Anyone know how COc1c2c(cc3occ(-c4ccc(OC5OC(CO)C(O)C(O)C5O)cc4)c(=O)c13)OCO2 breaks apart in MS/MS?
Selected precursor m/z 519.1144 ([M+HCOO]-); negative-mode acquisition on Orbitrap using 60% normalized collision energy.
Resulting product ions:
44.9979[100.0];
224.0472[3.5];
239.0342[3.5];
267.0283[8.1];
268.0367[4.3];
296.0311[23.6];
311.0547[5.4]
